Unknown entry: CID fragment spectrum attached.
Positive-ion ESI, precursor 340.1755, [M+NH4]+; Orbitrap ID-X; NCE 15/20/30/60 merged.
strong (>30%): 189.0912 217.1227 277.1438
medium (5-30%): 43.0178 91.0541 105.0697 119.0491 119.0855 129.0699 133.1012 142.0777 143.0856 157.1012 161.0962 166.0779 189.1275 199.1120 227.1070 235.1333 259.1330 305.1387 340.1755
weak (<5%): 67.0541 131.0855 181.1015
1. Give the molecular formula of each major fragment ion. 277.1438 C16H21O4+; 217.1227 C14H17O2+; 189.0912 C12H13O2+
2. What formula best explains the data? C17H22O6
3. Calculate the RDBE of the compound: 7
4. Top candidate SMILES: C=C1CCC2C(OC(=O)C2(O)COC(C)=O)C2C(=C)C(O)CC12
5. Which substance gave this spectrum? Solstitialin A 13-acetate
